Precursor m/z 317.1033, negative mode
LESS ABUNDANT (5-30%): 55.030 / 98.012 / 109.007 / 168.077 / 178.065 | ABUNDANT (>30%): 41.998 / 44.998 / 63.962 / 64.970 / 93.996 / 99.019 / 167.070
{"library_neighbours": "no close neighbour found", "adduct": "[M-H]-", "neutral_mass": "318.1110", "formula": "C10H18N6O4S", "fragments": "93.996 CH4NO2S-, 63.962 O2S-, 41.998 CNO-", "smiles": "C1CN(C(=O)Cn2ncn(C)c2=O)CCN1S(=O)(=O)NC", "instrument": "Orbitrap ID-X", "collision_energy": "NCE 60"}
